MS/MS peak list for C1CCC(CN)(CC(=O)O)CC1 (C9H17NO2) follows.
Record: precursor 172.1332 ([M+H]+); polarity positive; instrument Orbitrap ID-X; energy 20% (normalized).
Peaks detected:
m/z (Th)	relative abundance	Ion
172.133	51	C9H18NO2+
155.107	5	C9H15O2+
154.123	100	C9H16NO+
137.096	37	C9H13O+
119.085	8	C9H11+
109.101	4	C8H13+
95.085	7	C7H11+
55.018	6	C3H3O+
